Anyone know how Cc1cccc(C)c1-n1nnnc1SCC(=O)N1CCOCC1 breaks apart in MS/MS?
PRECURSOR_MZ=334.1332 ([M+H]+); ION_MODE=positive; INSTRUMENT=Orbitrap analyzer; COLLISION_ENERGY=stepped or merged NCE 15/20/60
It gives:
mz,intensity
88.0213,163
88.0755,129
118.0319,866
132.0476,172
147.0916,122
160.0425,999
219.0588,219
334.1331,241
